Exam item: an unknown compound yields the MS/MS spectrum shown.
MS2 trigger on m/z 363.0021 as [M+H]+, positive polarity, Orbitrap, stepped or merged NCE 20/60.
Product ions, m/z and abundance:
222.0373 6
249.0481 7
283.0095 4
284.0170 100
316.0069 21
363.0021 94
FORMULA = C16H11ClN2O2S2
GROUPS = benzene ring, imidazole, thiazole, aryl chloride
SMILES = CS(=O)(=O)c1ccc2c(c1)sc1nc(-c3ccc(Cl)cc3)cn12
